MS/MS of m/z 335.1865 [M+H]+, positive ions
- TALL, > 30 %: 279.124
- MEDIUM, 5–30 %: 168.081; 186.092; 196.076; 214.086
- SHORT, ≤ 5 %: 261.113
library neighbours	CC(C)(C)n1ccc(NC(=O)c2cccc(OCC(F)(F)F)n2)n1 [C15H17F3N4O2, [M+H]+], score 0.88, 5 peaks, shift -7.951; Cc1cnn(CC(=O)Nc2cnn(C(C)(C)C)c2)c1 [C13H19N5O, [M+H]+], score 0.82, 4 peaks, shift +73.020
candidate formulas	C20H22N4O (-0.4 ppm), C20H30S2 (+1.0 ppm), C12H24ClFN8 (-1.3 ppm), C8H25F2N8O2P (-4.2 ppm), C17H28F2O2S (+4.2 ppm); 17 CHNOPSFCl formulas within 5 ppm
formula	C20H22N4O
fragments	279.124 C16H15N4O+; 196.076 C13H10NO+; 168.081 C12H10N+
neutral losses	C4H8 (butene) to 279.124
rdbe	12
groups	amide, benzene ring, pyridine, pyrazole
smiles	CC(C)(C)n1nccc1NC(=O)c1nc2ccccc2cc1C1CC1
instrument	Orbitrap ID-X
collision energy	20% (normalized)
